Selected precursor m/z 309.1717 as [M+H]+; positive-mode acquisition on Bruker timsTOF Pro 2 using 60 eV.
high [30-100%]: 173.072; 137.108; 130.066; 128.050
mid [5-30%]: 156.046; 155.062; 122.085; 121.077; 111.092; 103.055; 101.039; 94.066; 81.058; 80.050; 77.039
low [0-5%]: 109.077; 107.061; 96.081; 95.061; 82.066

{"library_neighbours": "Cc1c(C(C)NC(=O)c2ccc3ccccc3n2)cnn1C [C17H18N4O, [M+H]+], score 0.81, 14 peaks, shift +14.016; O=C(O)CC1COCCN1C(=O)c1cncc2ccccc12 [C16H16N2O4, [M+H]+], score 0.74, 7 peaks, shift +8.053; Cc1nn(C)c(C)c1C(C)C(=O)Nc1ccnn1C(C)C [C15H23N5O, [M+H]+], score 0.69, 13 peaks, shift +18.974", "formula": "C18H20N4O", "fragments": "137.108 C8H13N2+; 130.066 C9H8N+; 128.050 C9H6N+", "diagnostic_ions": "77.039 = phenyl", "smiles": "Cc1nn(C)c(C)c1C(C)NC(=O)c1cccc2ncccc12"}
